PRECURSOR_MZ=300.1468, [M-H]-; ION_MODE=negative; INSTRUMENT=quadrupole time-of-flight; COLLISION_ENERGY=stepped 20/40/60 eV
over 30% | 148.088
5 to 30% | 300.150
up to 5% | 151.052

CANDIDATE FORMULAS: C15H19N5O2 (+0.7 ppm), C15H27NOS2 (+2.2 ppm), C9H25Cl2N7 (-2.6 ppm), C9H21F2N5O4 (-6.9 ppm), C11H25ClFN3O3 (-9.2 ppm); 23 CHNOPSFCl formulas within 10 ppm
FORMULA: C15H19N5O2
PRECURSOR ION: C15H18N5O2-
FRAGMENTS: 151.052 C7H7N2O2-, 148.088 C8H10N3-
GROUPS: amide
NAME: 3-(3,5-dicyclopropyl-1H-1,2,4-triazol-1-yl)-N-(5-methyl-1,2-oxazol-3-yl)propanamide
SMILES: Cc1cc(NC(=O)CCn2nc(C3CC3)nc2C2CC2)no1
